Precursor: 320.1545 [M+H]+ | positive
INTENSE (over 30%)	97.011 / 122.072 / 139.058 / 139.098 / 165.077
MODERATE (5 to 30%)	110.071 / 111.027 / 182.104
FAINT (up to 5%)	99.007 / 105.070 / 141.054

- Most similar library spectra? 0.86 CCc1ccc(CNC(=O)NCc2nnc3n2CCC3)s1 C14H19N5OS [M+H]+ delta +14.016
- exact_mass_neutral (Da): 319.1467
- Formulas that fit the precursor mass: C15H21N5OS (+1.7 ppm), C12H19F6N3 (-3.4 ppm), C20H18FN3 (-3.9 ppm), C9H21ClF3N7 (-8.4 ppm), C12H25N5OS2 (-8.9 ppm); 31 CHNOPSFCl formulas within 10 ppm
- Empirical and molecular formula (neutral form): C15H21N5OS
- Formula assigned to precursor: C15H22N5OS+
- Predicted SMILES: CC(C)C(NC(=O)NCc1nnc2n1CCC2)c1cccs1
- What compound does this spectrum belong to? 1-[2-methyl-1-(thiophen-2-yl)propyl]-3-({5H,6H,7H-pyrrolo[2,1-c][1,2,4]triazol-3-yl}methyl)urea
- MS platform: Bruker timsTOF Pro 2
- Which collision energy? 40 eV
- Collision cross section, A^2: 176.4
